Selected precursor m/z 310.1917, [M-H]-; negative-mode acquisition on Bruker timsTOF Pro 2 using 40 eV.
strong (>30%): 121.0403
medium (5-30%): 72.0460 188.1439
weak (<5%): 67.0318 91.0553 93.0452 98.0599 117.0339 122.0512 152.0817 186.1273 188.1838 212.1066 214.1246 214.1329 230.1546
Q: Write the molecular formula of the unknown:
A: C19H25N3O
Q: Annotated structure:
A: C1CCC(N(C)C(=O)CCc2c[nH]cn2)C1Cc1ccccc1
